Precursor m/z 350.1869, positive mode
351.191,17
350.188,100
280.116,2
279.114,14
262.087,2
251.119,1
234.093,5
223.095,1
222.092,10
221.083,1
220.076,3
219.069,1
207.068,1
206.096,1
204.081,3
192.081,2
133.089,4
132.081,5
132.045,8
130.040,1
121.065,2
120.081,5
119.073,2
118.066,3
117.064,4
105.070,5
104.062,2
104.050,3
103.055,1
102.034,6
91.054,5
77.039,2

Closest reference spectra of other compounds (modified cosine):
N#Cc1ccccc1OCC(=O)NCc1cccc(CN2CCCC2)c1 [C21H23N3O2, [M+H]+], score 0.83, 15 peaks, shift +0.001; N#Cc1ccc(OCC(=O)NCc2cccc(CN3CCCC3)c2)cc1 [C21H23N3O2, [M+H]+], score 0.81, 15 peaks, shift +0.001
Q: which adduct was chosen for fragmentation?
[M+H]+
Formula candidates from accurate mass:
C16H26F3N3S (-0.9 ppm), C18H24FN3O3 (-1.6 ppm), C21H23N3O2 (+1.7 ppm), C17H29ClFNO3 (-6.8 ppm), C18H27N3O2S (-7.9 ppm); 41 CHNOPSFCl formulas within 10 ppm
Which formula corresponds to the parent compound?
C21H23N3O2
Fragmentation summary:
279.114 C17H15N2O2+, 222.092 C15H12NO+, 132.045 C8H6NO+
Which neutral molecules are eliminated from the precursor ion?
C4H9N (pyrrolidine) to 279.114
functional_groups:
amide; tertiary amine; nitrile; benzene ring; pyrrolidine
What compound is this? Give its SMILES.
N#Cc1cccc(OCC(=O)NCc2cccc(CN3CCCC3)c2)c1
MS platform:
Bruker timsTOF Pro 2
Collision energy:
20/40/60 eV combined
Collision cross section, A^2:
172.9
